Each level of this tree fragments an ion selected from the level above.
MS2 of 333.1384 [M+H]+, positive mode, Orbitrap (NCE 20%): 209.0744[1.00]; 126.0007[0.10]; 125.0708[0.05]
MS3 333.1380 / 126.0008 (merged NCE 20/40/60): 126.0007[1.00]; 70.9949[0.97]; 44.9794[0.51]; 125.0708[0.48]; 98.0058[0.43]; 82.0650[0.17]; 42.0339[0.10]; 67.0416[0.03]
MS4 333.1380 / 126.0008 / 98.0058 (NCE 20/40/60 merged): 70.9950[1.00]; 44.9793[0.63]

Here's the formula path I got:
C16H21N4O2S+, minus C11H17N3O gives C5H4NOS+, minus CO gives C4H4NS+
Q: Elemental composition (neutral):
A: C16H20N4O2S
Q: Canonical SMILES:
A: Cc1cc(C)nc(OC2CCCN(C(=O)c3scnc3C)C2)n1
